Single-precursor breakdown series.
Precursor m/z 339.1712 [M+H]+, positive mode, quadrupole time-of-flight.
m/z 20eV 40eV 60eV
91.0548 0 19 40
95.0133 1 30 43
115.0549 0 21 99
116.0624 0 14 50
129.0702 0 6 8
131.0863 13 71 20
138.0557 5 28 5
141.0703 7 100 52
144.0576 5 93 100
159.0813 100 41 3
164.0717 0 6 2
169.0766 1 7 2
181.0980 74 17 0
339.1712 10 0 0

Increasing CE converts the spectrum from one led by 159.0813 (C11H11O+) to one led by 144.0576 (C10H8O+).
Formula: C20H22N2O3
Smiles: Cc1ccccc1C1CC1C(=O)N1CCN(C(=O)c2ccco2)CC1
Name: 1-(furan-2-carbonyl)-4-[2-(2-methylphenyl)cyclopropanecarbonyl]piperazine
